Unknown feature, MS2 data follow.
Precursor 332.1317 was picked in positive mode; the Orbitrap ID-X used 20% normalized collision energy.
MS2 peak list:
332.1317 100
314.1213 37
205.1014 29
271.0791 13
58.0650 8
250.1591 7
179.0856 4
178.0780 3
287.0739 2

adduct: [M+H]+
formula: C18H21NO3S
smiles: CN(C)CCC1c2ccccc2C(O)c2ccccc2S1(=O)=O
